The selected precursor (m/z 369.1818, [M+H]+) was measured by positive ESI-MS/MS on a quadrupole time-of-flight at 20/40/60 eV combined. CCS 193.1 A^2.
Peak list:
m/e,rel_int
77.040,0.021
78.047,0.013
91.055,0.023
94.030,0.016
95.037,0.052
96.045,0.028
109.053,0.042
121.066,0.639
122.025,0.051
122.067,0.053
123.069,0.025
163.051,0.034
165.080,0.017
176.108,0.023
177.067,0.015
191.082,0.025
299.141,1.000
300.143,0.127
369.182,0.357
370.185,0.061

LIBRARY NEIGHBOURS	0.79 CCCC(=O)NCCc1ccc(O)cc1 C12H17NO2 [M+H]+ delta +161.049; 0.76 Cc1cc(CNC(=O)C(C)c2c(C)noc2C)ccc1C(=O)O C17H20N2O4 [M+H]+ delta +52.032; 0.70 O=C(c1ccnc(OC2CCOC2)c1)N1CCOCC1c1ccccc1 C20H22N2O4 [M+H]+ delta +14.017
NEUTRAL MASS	368.1736
FORMULA	C21H24N2O4
PRECURSOR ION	C21H25N2O4+
DIAGNOSTIC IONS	121.066 = methoxybenzyl; 91.055 = benzyl/tropylium; 77.040 = phenyl
GROUPS	amide, methoxy, benzene ring, pyridine
SMILES	COc1ccc(CN(C(=O)c2ccnc(OC3CCOC3)c2)C2CC2)cc1
